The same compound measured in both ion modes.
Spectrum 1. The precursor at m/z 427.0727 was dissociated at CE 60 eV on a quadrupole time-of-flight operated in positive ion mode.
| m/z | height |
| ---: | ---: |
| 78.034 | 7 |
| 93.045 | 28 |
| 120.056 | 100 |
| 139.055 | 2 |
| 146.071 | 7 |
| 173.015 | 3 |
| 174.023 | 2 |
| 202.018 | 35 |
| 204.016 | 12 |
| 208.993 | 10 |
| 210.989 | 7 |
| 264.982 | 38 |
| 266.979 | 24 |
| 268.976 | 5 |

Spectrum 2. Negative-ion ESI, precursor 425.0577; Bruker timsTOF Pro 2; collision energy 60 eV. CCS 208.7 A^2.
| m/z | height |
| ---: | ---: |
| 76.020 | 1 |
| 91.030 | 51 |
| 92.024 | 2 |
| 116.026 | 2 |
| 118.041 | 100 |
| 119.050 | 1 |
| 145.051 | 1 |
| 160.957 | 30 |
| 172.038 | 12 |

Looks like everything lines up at 426.0654 from 427.0727 as [M+H]+, 426.0650 from 425.0577 as [M-H]- neutral.
Which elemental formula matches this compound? C21H16Cl2N4O2
Assign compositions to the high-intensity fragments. from the [M+H]+ precursor, 264.982 C13H7Cl2O2+; 208.993 C11H7Cl2+; 146.071 C8H8N3+; 120.056 C6H6N3+
Annotated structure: CC(NC(=O)c1ccc(Oc2cccc(Cl)c2Cl)cc1)c1nnc2ccccn12
Identify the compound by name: 4-(2,3-dichlorophenoxy)-N-(1-{[1,2,4]triazolo[4,3-a]pyridin-3-yl}ethyl)benzamide
